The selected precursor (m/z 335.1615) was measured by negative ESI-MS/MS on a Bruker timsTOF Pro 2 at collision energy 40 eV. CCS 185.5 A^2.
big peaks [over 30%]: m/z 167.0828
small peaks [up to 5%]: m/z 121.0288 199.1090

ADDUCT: [M-H]-
NEUTRAL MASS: 336.1685
FORMULA: C17H24N2O5
SMILES: COC(=O)C1(C)CN(C(=O)NCc2ccc(O)c(OC)c2)CC1C
